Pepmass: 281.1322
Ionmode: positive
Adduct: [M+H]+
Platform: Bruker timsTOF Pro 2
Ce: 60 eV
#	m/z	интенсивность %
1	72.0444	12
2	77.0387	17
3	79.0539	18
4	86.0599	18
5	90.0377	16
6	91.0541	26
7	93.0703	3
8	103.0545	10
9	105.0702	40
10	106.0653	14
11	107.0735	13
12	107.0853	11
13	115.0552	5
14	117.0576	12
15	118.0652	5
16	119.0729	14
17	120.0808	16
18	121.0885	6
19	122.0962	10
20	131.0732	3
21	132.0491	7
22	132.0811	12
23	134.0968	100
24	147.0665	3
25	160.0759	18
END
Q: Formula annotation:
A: C14H20N2O2S
Q: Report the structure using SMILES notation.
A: N(C(=O)CSCC(=O)N(C)C)c1ccc(C)c(C)c1
